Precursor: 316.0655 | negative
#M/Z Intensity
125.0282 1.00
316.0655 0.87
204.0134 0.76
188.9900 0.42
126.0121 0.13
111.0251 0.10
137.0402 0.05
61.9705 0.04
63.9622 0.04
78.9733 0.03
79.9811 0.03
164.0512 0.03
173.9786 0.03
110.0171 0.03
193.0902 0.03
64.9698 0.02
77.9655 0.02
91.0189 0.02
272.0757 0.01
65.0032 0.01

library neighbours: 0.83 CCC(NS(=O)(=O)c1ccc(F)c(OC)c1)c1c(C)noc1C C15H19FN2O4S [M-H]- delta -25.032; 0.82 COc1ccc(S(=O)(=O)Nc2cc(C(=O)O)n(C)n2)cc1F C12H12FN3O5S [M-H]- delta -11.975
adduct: [M-H]-
formula: C13H16FNO5S
fragments: 204.0134 C7H7FNO3S-; 188.9900 C6H4FNO3S-; 111.0251 C6H4FO-; 63.9622 O2S-; 61.9705 NOS-
smiles: C1(C(=O)O)CCC(NS(=O)(=O)c2ccc(OC)c(F)c2)C1
name: rac-(1R,3S)-3-(3-fluoro-4-methoxybenzenesulfonamido)cyclopentane-1-carboxylic acid
instrument: Orbitrap ID-X, MSn scans merged into one pseudo-MS2
collision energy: stepped or merged NCE 20/40/45/60
